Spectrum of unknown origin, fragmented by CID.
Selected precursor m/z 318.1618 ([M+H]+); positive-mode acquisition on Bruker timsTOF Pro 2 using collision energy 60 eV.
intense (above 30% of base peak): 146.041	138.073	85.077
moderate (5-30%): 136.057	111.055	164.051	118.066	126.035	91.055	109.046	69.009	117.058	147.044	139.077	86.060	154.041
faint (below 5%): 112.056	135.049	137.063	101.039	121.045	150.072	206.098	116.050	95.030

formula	C17H20FN3O2
name	1-(4-fluoro-2,3-dihydro-1H-indol-1-yl)-4-(3-propyl-1,2,4-oxadiazol-5-yl)butan-1-one
smiles	CCCc1noc(CCCC(=O)N2CCc3c(F)cccc32)n1
